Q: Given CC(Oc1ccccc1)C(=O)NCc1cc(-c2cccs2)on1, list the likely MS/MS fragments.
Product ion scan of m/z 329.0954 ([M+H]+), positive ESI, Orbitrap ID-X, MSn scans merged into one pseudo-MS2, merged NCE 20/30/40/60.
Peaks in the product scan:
# Strong (30-100%)
51.023, 56.049 [C3H6N+], 77.038 [C6H5+], 93.070 [C7H9+], 95.049 [C6H7O+], 121.065 [C8H9O+], 207.059 [C10H11N2OS+]
# Medium (5-30%)
53.039, 91.054 [C7H7+], 103.054 [C8H7+], 105.045 [C6H5N2+], 109.010, 110.990, 136.021 [C7H6NS+], 181.043 [C8H9N2OS+], 329.095 [C17H17N2O3S+]
